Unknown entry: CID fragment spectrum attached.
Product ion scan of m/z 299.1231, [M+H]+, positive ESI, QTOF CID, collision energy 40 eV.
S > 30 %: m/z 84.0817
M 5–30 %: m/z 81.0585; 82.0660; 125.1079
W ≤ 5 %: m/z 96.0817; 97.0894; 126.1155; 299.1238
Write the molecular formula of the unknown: C14H19FN2O2S. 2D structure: Cc1cc(S(=O)(=O)N2CCN3CCCC3C2)ccc1F.
